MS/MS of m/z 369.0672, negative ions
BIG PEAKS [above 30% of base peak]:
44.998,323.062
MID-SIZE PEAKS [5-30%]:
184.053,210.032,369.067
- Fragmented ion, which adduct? [M+HCOO]-
- what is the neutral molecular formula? C15H17ClN2O2S
- Formula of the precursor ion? C16H18ClN2O4S-
- Count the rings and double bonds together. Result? 8
- Can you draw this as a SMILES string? O=C(NCCC(O)c1cccc(Cl)c1)NCc1cccs1
- Instrument: Orbitrap ID-X
- CE: NCE 15
